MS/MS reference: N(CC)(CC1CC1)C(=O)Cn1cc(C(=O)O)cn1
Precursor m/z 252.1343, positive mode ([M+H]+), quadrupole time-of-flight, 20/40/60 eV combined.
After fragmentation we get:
No. mass Int.
1 80.0131 13.0
2 81.0448 7.7
3 86.0601 10.1
4 95.0245 7.2
5 100.1119 10.1
6 125.0348 94.8
7 135.0922 8.7
8 149.0709 6.5
9 152.0454 13.2
10 180.0777 55.6
11 198.0880 100.0
12 208.1445 6.6
13 210.0877 6.8
14 252.1354 67.6
